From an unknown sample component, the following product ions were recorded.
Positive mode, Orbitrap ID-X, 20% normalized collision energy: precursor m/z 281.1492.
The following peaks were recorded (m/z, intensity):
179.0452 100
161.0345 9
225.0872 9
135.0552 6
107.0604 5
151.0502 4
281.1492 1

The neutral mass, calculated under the [M+H]+ assumption, is 281.1492 - 1.0073 = 280.1419 Da.
Within 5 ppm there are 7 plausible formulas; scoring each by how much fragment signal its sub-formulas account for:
C12H22F2N2OS -0.6 ppm, 82%
C14H20N2O4 -1.4 ppm, 93%
C9H21ClN6O2 +1.7 ppm, 0%
C14H26ClFS -3.0 ppm, 6%
C15H21FN2S +3.5 ppm, 4%
Under C14H20N2O4, m/z 151.0502 reads as C7H7N2O2+; under C12H22F2N2OS it has no valid formula.
Fragment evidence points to C14H20N2O4; deviation -1.4 ppm, 6 rings plus double bonds.
Proposed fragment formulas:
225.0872 C10H13N2O4+, loss of butene (C4H8)
179.0452 C8H7N2O3+, loss of C6H14O
161.0345 C8H5N2O2+, loss of C6H16O2
151.0502 C7H7N2O2+, loss of C7H14O2
135.0552 C7H7N2O+, loss of C7H14O3
107.0604 C6H7N2+, loss of C8H14O4
Bond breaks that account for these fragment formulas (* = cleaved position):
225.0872 *OC(=O)NC(C(=O)OCC)c1ccncc1
161.0345 *C(=O)NC(C(*)=O)c1ccncc1
107.0604 *NC(*)c1ccncc1
Confirmed: CCOC(=O)C(NC(=O)OC(C)(C)C)c1ccncc1 (C14H20N2O4).
